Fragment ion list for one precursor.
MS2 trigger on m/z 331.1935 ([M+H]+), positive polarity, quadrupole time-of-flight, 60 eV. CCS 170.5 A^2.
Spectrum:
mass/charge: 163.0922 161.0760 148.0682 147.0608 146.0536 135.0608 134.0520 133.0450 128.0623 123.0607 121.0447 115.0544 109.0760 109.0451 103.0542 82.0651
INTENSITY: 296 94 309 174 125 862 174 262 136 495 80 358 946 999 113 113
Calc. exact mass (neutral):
330.1856
Proposed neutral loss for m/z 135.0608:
C9H16N4O
Chemical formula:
C18H23FN4O
Substructure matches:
urea, benzene ring, pyrazole, aryl fluoride
Please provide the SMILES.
CC1CCc2c(F)cccc2C1NC(=O)NCCc1cnn(C)c1
